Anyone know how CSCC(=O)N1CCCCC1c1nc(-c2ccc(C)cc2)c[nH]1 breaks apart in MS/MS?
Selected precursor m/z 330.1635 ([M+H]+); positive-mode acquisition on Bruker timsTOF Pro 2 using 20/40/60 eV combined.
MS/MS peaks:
m/z: 330.1646; 159.0923; 225.1396; 84.0812; 173.1077; 117.0578; 132.0814; 197.1080; 242.1658; 172.0944; 198.1150; 211.1235
I(rel): 100; 32; 30; 18; 18; 17; 15; 13; 11; 9; 9; 9
annotation: C18H24N3OS+; C10H11N2+; C15H17N2+; C5H10N+; C11H13N2+; C8H7N+; -; C13H13N2+; C15H20N3+; -; C13H14N2+; C14H15N2+
